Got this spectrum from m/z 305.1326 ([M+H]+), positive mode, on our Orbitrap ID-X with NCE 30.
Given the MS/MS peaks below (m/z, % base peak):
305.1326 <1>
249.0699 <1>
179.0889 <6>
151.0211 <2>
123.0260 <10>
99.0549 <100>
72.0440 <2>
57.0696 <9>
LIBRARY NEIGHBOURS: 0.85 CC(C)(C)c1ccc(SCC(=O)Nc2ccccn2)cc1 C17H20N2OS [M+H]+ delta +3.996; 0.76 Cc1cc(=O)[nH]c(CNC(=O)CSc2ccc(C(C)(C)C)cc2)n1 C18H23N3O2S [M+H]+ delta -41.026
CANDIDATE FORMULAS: C11H23F2O5P (+0.7 ppm), C11H15F3N6O (-2.0 ppm), C16H20N2O2S (+2.5 ppm); 22 CHNOPSFCl formulas within 5 ppm
FORMULA: C16H20N2O2S
FRAGMENTS: 179.0889 C11H15S+; 123.0260 C7H7S+; 99.0549 C4H7N2O+; 57.0696 C4H9+
GROUPS: amide, thioether, benzene ring
SMILES: Cc1cc(NC(=O)CSc2ccc(C(C)(C)C)cc2)no1
